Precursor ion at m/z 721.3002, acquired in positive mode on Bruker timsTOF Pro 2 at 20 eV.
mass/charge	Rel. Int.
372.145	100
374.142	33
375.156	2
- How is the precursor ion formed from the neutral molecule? [2M+Na]+
- Formula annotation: C18H24ClN3O2
- Rings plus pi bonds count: 8
